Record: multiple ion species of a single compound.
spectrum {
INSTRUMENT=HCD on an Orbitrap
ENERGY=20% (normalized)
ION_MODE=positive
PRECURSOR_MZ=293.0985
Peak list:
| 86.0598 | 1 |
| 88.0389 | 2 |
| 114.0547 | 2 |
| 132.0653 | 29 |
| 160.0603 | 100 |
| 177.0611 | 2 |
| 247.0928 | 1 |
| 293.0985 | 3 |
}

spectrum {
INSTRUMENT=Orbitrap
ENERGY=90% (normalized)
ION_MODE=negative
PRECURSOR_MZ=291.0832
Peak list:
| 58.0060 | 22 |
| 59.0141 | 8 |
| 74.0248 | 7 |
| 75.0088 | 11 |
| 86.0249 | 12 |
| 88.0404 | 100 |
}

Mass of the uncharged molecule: 292.0912 from 293.0985 as [M+H]+, 292.0905 from 291.0832 as [M-H]-.
formula: C10H16N2O8
fragments: from the [M-H]- precursor, 88.0404 C3H6NO2-, 86.0249 C3H4NO2-, 74.0248 C2H4NO2-, 59.0141 C2H3O2-, 58.0060 C2H2O2-
smiles: O=C(O)CN(CCN(CC(=O)O)CC(=O)O)CC(=O)O
name: EDTA
